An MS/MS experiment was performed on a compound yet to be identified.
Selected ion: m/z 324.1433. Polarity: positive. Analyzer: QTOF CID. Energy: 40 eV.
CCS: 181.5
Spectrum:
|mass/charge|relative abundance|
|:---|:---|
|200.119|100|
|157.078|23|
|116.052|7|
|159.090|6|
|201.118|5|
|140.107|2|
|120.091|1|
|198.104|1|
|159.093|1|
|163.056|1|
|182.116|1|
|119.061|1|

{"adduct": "[M+Na]+", "formula": "C15H19N5O2", "groups": "amide, tertiary amine, urea, benzene ring, pyrimidine", "smiles": "CNC(=O)NC(=O)CN(C)Cc1nc(C)c2ccccc2n1"}
